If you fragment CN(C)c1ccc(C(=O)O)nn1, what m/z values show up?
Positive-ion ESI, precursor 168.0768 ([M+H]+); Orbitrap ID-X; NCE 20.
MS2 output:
> 30 %: 168.076 [C7H10N3O2+] | 5–30 %: 122.060 | ≤ 5 %: 94.065 / 95.060 / 81.044 [C4H5N2+]
